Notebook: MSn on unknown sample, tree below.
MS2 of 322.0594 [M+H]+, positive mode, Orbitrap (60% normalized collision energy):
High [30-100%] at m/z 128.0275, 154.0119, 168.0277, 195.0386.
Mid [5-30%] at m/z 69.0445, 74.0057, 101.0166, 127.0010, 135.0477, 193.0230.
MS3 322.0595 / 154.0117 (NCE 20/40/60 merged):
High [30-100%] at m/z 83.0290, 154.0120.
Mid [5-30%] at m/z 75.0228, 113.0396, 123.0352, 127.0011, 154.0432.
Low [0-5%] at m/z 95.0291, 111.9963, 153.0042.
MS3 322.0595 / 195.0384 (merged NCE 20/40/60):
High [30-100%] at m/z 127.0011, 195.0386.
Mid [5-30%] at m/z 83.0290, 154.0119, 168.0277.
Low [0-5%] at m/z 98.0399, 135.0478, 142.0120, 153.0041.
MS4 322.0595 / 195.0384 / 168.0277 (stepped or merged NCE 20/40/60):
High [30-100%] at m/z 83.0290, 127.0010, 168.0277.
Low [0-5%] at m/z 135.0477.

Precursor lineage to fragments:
C13H13FN5S2+, minus C6H8N4S gives C7H5FNS+
C13H13FN5S2+, minus C4H5N3S gives C9H8FN2S+, minus CHN gives C8H7FNS+
FORMULA: C13H12FN5S2
SMILES: Fc1ccc2nc(N3CCN(c4cnsn4)CC3)sc2c1
